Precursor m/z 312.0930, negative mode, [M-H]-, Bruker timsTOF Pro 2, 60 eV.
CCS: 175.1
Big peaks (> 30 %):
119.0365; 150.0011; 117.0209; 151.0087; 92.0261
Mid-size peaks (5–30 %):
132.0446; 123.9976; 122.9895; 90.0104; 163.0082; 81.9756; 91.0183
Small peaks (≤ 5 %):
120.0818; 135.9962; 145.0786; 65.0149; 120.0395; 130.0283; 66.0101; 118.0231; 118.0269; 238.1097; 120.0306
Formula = C15H15N5OS
Smiles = Cc1cc(C)cc(NC(=O)CSc2ncnc3nc[nH]c23)c1
Name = N-(3,5-dimethylphenyl)-2-(7H-purin-6-ylsulfanyl)acetamide
